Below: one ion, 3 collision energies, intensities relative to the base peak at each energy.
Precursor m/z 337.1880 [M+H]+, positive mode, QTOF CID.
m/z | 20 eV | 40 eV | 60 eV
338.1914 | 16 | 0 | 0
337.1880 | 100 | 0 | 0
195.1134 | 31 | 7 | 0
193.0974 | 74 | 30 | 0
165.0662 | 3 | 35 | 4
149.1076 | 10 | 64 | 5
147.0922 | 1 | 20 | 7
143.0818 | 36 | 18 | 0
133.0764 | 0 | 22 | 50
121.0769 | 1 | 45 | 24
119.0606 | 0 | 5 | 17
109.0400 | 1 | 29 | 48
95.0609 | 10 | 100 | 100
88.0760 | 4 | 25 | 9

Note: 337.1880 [C16H25N4O4+] is the top peak at low CE, replaced by 95.0609 [C5H7N2+] once the energy is high.
fragments: 195.1134 C10H15N2O2+; 193.0974 C10H13N2O2+; 165.0662 C8H9N2O2+; 149.1076 C9H13N2+; 147.0922 C9H11N2+; 143.0818 C6H11N2O2+; 133.0764 C8H9N2+; 121.0769 C7H9N2+
formula: C16H24N4O4
smiles: COCCN1CN(C(=O)C2CCCOC2c2cnn(C)c2)CC1=O
